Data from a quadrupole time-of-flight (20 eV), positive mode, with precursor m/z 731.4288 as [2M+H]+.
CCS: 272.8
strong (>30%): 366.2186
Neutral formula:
C22H27N3O2
